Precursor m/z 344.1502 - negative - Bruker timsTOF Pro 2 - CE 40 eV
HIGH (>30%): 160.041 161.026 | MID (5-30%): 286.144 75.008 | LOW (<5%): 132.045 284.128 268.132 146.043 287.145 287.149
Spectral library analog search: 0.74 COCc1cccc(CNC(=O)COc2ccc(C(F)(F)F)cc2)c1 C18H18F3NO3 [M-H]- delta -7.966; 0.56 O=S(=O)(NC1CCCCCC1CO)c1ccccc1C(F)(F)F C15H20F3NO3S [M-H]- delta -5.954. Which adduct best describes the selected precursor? [M-H]-. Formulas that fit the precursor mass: C19H23NO5 (-0.4 ppm), C13H24N5O4P (+2.6 ppm), C13H25F2NO7 (-7.0 ppm), C12H23ClF3N5O (+9.1 ppm); 51 CHNOPSFCl formulas within 10 ppm. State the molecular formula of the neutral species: C19H23NO5. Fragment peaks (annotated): 286.144 C17H20NO3-, 284.128 C17H18NO3-, 161.026 C9H5O3-. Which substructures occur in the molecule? amide; alcohol; benzene ring. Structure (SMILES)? O=C(COc1ccc2ccc(=O)oc2c1)NCCCC1CCCC1O.
